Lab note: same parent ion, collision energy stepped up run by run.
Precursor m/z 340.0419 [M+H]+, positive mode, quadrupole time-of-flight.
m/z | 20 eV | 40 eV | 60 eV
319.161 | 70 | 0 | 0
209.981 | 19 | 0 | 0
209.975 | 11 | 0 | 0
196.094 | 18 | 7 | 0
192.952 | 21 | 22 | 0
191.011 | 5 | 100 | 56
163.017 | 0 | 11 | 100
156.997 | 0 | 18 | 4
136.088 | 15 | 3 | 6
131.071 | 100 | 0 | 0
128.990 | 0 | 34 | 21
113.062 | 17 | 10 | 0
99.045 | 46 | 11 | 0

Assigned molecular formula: C12H15ClFNO5S
Structure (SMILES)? COC(=O)C(O)C(C)(C)NS(=O)(=O)c1cccc(Cl)c1F
